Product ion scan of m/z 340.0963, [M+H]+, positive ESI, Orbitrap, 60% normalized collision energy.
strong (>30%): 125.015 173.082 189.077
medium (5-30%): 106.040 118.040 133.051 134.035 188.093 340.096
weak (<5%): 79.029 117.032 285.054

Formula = C17H14ClN5O
Smiles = CCc1nnc2ccc(-c3noc(Cc4cccc(Cl)c4)n3)cn12
Name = 5-[(3-CHLOROPHENYL)METHYL]-3-{3-ETHYL-[1,2,4]TRIAZOLO[4,3-A]PYRIDIN-6-YL}-1,2,4-OXADIAZOLE
